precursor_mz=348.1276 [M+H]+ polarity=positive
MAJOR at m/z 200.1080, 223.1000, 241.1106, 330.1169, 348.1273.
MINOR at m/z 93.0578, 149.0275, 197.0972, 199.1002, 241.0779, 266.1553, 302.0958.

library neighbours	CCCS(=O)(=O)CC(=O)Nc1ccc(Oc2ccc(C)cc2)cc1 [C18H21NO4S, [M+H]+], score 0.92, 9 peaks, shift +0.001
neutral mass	347.1191
formula	C18H21NO4S
fragments	330.1169 C18H20NO3S+, 241.1106 C15H15NO2+, 200.1080 C13H14NO+
neutral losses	H2O (water) to 330.1169
name	N-[4-(3-methylphenoxy)phenyl]-2-(propane-1-sulfonyl)acetamide
smiles	CCCS(=O)(=O)CC(=O)Nc1ccc(Oc2cccc(C)c2)cc1
instrument	Bruker timsTOF Pro 2
collision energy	20 eV
ccs	191.8
